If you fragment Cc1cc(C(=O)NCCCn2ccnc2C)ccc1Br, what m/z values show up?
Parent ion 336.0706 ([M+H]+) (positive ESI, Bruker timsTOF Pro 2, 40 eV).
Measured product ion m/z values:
large, 30-100%:
196.9601 [C8H6BrO+]
medium, 5-30%:
168.9654 [C7H6Br+], 254.0185 [C11H13BrNO+]
CCS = 174.3
